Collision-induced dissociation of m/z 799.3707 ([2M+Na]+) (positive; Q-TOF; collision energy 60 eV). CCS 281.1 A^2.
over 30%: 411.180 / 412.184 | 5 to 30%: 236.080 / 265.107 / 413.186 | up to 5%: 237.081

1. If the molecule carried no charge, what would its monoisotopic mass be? 388.1899
2. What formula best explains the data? C23H24N4O2
3. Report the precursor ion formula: C46H48N8NaO4+
4. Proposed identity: 4-(4-hydroxyphenyl)-N-{1-[2-(1H-pyrazol-1-yl)phenyl]ethyl}-1,2,3,6-tetrahydropyridine-1-carboxamide
5. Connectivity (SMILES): CC(NC(=O)N1CC=C(c2ccc(O)cc2)CC1)c1ccccc1-n1cccn1
